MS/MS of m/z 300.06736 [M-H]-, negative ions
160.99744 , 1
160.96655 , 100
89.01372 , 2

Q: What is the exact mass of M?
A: 301.0749
Q: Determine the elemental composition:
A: C13H17Cl2N3O
Q: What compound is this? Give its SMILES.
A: O=C(Nc1cc(Cl)nc(Cl)c1)NC1CCCCCC1
Q: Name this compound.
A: N-cycloheptyl-N'-(2,6-dichloro-4-pyridinyl)urea
Q: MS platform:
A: Orbitrap ID-X
Q: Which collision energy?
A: NCE 30
